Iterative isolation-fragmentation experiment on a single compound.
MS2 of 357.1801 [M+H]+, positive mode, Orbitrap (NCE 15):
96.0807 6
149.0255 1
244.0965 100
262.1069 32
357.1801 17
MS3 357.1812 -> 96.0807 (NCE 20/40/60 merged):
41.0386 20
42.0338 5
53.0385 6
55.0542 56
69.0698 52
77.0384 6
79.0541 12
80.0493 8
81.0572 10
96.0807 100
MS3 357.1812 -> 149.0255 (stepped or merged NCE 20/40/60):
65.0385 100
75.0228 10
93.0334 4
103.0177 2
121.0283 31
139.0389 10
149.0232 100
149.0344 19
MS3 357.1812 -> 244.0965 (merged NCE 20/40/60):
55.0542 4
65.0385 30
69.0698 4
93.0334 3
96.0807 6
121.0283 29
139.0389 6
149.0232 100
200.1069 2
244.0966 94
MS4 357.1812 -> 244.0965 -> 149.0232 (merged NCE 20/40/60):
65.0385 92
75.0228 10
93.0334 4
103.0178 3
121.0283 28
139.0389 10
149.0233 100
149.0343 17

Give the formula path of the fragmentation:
C20H25N2O4+ -(C14H15NO4)-> C6H10N+
C20H25N2O4+ -(C9H22NO4)-> C11H3N+
C20H25N2O4+ -(C6H11NO)-> C14H14NO3+
1. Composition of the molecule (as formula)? C20H24N2O4
2. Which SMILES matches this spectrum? O=C1CCCCCN1C(=O)c1cccc(C(=O)N2CCCCCC2=O)c1
